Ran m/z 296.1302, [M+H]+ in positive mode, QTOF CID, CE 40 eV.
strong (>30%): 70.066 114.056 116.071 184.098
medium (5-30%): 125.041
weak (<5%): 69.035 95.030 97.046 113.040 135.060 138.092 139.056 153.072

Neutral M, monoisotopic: 295.1220. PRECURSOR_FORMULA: C15H19FNO4+. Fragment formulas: 116.071 C5H10NO2+, 114.056 C5H8NO2+, 70.066 C4H8N+. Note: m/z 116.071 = C5H10NO2+. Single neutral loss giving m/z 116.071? C10H9FO2. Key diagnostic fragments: 70.066 = pyrrolinium (proline/pyrrolidine immonium). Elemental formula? C15H18FNO4. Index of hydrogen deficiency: 7. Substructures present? carboxylic acid, amide, benzene ring, pyrrolidine, aryl fluoride. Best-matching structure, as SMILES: O=C(O)C1CCCN1C(=O)CCCOc1cccc(F)c1.
